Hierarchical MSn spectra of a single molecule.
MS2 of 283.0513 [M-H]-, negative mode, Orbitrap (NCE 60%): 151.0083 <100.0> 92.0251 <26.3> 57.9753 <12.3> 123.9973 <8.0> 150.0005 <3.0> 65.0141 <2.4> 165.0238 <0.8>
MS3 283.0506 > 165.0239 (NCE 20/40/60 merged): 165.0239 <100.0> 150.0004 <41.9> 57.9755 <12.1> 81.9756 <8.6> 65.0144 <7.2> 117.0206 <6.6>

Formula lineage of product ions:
C10H11N4O4S- -(C4H6O4)-> C6H5N4S-
1. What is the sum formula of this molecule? C10H12N4O4S
2. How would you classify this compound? Nucleosides, nucleotides, and analogues / Purine nucleosides
3. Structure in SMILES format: OCC1OC(n2cnc3c(=S)nc[nH]c32)C(O)C1O
